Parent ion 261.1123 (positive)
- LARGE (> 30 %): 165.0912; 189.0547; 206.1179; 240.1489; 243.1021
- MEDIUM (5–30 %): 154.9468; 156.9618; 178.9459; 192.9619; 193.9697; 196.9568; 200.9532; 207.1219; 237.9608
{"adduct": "[M+H]+", "formula": "C15H16O4", "fragments": "243.1021 C15H15O3+; 189.0547 C11H9O3+", "np_class": "Shikimates and Phenylpropanoids / Coumarins / Simple coumarins", "groups": "alcohol; methoxy; benzene ring", "smiles": "C=C(C)C(O)Cc1c(OC)ccc2ccc(=O)oc12", "name": "Auraptenol", "instrument": "Orbitrap ID-X", "collision_energy": "20% (normalized)"}
